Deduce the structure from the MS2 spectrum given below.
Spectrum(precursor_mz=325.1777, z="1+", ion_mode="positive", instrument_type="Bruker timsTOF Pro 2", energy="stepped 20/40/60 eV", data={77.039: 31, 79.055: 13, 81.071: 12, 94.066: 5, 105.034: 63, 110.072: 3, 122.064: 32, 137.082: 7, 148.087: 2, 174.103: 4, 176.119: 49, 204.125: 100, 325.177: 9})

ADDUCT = [M+H]+
FORMULA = C17H20N6O
GROUPS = amide, nitrile, benzene ring
SMILES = N#CCCCn1nnc(C2(NC(=O)c3ccccc3)CCCC2)n1
